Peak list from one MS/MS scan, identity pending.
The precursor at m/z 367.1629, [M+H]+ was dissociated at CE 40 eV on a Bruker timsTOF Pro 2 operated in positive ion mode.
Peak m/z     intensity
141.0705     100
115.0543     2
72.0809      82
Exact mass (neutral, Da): 366.1555
Which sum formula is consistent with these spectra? C19H21F3N2O2
Equivalents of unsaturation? 9
Functional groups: amide, benzene ring, trifluoromethyl
Elucidated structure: FC(F)(F)CNC(=O)C(NC(=O)Cc1cccc2ccccc12)C(C)C
